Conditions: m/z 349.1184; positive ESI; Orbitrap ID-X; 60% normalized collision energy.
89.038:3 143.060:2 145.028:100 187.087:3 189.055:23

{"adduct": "[M+H]+", "candidate_formulas": "C20H16N2O4 (+0.3 ppm), C20H22ClFS (-1.0 ppm), C10H22FN2O8P (+3.9 ppm), C19H21ClO4 (-4.9 ppm); 48 CHNOPSFCl formulas within 5 ppm", "formula": "C20H16N2O4", "fragments": "189.055 C11H9O3+, 145.028 C9H5O2+, 89.038 C7H5+", "smiles": "Cc1nc2ccccc2c(=O)n1CCOC(=O)c1cc2ccccc2o1", "name": "2-(2-methyl-4-oxo-3(4H)-quinazolinyl)ethyl 1-benzofuran-2-carboxylate"}
